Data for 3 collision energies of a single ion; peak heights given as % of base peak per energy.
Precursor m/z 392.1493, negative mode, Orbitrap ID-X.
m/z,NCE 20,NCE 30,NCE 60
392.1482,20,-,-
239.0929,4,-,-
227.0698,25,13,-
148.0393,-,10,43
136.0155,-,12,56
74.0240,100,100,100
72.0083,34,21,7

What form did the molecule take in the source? [M-H]-
Deduce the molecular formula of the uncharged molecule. C23H23NO5
What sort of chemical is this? Carboxylic acids and derivatives / Amino acids, peptides, and analogues
Q: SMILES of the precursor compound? NC(C(=O)O)C(O)c1ccc(OCc2ccccc2)c(OCc2ccccc2)c1
